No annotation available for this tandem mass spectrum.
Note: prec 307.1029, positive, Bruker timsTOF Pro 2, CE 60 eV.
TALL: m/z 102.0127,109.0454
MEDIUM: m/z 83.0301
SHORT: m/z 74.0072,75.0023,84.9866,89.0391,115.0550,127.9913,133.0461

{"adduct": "[M+H]+", "neutral_mass": "306.0951", "formula": "C14H15FN4OS", "rdbe": "9", "smiles": "O=C(Nc1nncs1)NC(c1ccc(F)cc1)C1CCC1", "name": "1-[cyclobutyl(4-fluorophenyl)methyl]-3-(1,3,4-thiadiazol-2-yl)urea"}
